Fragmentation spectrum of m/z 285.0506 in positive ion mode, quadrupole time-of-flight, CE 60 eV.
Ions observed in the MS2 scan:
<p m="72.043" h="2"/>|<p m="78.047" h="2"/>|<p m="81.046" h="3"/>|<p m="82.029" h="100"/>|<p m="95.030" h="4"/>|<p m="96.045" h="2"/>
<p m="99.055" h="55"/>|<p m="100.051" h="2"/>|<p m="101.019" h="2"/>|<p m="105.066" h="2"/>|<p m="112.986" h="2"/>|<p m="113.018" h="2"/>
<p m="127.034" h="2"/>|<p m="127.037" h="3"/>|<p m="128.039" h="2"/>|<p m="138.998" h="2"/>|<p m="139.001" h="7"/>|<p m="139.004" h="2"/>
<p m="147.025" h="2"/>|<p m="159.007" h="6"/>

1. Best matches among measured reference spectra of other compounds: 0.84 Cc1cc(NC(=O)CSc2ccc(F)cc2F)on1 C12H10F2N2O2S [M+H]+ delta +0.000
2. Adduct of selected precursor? [M+H]+
3. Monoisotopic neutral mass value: 284.0431
4. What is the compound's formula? C12H10F2N2O2S
5. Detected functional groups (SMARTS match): amide, thioether, benzene ring, aryl fluoride
6. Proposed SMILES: c1(C)cc(NC(=O)CSc2ccc(F)c(F)c2)on1
